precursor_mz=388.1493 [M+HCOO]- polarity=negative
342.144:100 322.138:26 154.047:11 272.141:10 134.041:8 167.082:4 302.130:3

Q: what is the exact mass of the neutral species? 343.1508. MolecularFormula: C16H20F3N3O2. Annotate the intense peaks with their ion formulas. 342.144 C16H19F3N3O2-; 322.138 C16H18F2N3O2-; 154.047 C8H6F2N-. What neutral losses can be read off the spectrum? CH2O2 (formic acid from the adduct) to 342.144. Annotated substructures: lactam; urea; benzene ring; trifluoromethyl. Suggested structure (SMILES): O=C(NCCCN1CCCC1=O)NC(c1ccccc1)C(F)(F)F. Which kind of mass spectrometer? Bruker timsTOF Pro 2. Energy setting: 20 eV. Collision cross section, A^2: 186.6.
